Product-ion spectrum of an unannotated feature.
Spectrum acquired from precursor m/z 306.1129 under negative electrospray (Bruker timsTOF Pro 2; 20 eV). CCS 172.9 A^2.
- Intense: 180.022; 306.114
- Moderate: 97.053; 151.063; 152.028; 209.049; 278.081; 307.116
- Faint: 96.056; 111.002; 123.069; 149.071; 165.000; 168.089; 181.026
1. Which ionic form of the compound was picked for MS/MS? [M-H]-
2. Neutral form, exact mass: 307.1200
3. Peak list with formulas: 209.049 C10H10ClN2O-, 180.022 C9H7ClNO-, 97.053 C3H5N4-
4. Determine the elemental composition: C14H18ClN5O
5. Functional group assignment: urea; benzene ring; aryl chloride
6. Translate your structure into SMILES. CCn1ncnc1CNC(=O)NC(C)c1ccc(Cl)cc1
